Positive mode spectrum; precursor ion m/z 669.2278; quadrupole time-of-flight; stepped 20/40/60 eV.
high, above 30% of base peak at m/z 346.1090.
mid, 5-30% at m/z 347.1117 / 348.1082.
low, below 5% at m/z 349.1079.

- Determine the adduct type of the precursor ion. [2M+Na]+
- Which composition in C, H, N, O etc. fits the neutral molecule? C16H21NO4S
- For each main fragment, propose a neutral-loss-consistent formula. 346.1090 C16H21NNaO4S+
- rdbe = 7
